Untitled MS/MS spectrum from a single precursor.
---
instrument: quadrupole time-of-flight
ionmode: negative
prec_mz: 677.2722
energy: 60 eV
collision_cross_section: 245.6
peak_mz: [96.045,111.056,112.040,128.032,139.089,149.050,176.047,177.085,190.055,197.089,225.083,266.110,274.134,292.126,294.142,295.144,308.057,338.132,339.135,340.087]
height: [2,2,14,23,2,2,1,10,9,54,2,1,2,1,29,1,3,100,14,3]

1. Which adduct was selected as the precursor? [2M-H]-
2. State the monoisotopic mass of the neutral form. 339.1394
3. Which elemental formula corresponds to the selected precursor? C32H37F4N6O6-
4. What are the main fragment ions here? 338.132 C16H18F2N3O3-, 128.032 C6H4F2N-, 112.040 C5H6NO2-
5. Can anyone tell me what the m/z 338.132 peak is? C16H18F2N3O3-
6. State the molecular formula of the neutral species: C16H19F2N3O3
7. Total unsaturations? 8
8. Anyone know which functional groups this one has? carboxylic acid, amide, secondary amine, aniline nitrogen, benzene ring, piperazine, pyrrolidine
9. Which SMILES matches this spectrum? O=C(O)C1CCC(C(=O)N2CCN(c3cc(F)ccc3F)CC2)N1
10. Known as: (2S,5R)-5-[4-(2,5-difluorophenyl)piperazine-1-carbonyl]pyrrolidine-2-carboxylic acid
